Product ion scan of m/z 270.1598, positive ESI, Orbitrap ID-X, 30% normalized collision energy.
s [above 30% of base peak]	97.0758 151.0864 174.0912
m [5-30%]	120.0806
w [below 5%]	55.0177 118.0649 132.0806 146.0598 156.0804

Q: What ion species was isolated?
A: [M+H]+
Q: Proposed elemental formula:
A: C16H19N3O
Q: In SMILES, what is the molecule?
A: Cc1cc(C)n(CCC(=O)N2CCc3ccccc32)n1
